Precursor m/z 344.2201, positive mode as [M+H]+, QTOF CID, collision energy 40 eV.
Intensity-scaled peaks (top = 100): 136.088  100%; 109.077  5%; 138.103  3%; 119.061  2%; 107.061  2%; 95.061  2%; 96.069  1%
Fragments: 138.103 C7H12N3+, 136.088 C7H10N3+, 109.077 C6H9N2+
Formula: C17H25N7O
Groups: amide, tertiary amine, pyrrolidine, pyrazole, pyrimidine
Smiles: Cc1c(C2CN(Cc3cnc(N(C)C)nc3)CC2C(N)=O)cnn1C
